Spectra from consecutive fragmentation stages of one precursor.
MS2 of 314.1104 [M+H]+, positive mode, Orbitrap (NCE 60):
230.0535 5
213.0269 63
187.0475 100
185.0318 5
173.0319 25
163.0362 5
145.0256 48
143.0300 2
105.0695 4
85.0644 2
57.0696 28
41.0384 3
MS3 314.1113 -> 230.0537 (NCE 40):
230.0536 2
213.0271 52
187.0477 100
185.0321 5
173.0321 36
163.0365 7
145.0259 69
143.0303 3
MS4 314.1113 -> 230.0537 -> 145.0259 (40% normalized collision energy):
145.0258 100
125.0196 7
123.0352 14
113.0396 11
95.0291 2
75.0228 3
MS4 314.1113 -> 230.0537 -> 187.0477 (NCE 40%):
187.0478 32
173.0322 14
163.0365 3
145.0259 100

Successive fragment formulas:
C14H15F3N3O2+ -(C5H8O)-> C9H7F3N3O+ -(C2H3N3O)-> C7H4F3+
C14H15F3N3O2+ -(C5H8O)-> C9H7F3N3O+ -(CHNO)-> C8H6F3N2+
formula	C14H14F3N3O2
smiles	CCCCC(=O)Nc1nnc(-c2ccc(C(F)(F)F)cc2)o1
